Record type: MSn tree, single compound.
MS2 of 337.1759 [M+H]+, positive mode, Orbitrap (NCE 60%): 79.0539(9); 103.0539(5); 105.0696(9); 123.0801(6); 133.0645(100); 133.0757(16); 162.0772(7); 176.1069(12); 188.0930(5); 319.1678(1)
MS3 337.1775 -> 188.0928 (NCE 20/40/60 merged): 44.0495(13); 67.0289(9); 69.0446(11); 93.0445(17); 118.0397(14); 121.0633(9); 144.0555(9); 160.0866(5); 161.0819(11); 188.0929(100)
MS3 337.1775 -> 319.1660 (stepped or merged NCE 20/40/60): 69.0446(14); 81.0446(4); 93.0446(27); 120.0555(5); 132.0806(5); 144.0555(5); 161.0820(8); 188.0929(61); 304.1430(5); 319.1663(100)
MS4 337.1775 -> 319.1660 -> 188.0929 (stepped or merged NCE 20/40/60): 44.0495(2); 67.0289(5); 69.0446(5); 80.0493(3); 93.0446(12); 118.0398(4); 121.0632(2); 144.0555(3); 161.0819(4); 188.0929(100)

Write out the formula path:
C18H21N6O+ -(C9H11NO)-> C9H10N5+
C18H21N6O+ -(H2O)-> C18H19N6+ -(C9H9N)-> C9H10N5+
Formula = C18H20N6O
Smiles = c1cc(CC)ccc1C(=O)NCCNc1cc(-n2cccn2)ncn1
